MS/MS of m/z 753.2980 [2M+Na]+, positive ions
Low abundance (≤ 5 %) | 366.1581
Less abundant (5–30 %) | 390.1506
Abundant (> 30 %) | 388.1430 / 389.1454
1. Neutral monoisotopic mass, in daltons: 365.1540
2. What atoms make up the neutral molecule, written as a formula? C21H20FN3O2
3. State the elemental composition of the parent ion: C42H40F2N6NaO4+
4. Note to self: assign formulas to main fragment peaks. 388.1430 C21H20FN3NaO2+
5. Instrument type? Bruker timsTOF Pro 2
6. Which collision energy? 40 eV
7. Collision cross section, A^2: 261.8
